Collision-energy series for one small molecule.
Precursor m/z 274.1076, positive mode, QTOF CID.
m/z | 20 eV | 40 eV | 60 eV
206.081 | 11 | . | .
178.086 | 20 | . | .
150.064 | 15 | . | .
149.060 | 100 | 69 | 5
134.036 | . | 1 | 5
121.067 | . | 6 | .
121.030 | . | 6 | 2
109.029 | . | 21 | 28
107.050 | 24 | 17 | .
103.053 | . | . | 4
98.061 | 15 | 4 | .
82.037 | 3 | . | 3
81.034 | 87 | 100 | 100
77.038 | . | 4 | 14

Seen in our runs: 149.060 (C9H9O2+) tops the low-energy scan, 81.034 (C5H5O+) tops the high-energy scan.
adduct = [M+H]+
formula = C15H15NO4
smiles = CC1Oc2ccccc2OC1C(=O)NCc1ccco1
